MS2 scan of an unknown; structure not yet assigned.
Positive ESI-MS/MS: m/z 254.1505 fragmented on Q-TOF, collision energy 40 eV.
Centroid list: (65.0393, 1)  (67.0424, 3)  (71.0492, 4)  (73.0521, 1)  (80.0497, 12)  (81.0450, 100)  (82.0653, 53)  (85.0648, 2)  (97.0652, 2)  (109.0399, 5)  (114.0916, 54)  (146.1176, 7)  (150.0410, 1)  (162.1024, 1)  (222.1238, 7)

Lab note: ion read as [M+H]+, so M = 254.1505 - 1.0073 = 253.1432 Da.
For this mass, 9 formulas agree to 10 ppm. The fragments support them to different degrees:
C9H20FN3O4 -2.2 ppm, 30%
C12H19N3O3 +2.3 ppm, 99%
C10H24NO4P -4.2 ppm, 27%
C7H20ClN7O +5.7 ppm, 27%
C10H16FN7 -7.5 ppm, 67%
The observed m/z 222.1238 matches C11H16N3O2+, which is contained in C12H19N3O3 and absent from C10H16FN7.
C12H19N3O3 was retained as the molecular formula: +2.3 ppm, RDBE 5, best fragment agreement.
Fragment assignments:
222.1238 C11H16N3O2+, loss of methanol (CH4O)
146.1176 C7H16NO2+, loss of C5H4N2O
114.0916 C6H12NO+, loss of C6H8N2O2
109.0399 C5H5N2O+, loss of C7H15NO2
82.0653 C5H8N+, loss of C7H12N2O3
81.0450 C4H5N2+, loss of C8H15NO3
80.0497 C5H6N+, loss of C7H14N2O3
71.0492 C4H7O+, loss of C8H13N3O2
Fragment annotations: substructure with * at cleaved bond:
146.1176 *N1CC(OC)CC1COC
109.0399 *C(=O)Cc1ccn[nH]1
81.0450 *Cc1ccn[nH]1
Verdict: COCC1CC(OC)CN1C(=O)Cc1ccn[nH]1 (formula C12H19N3O3).
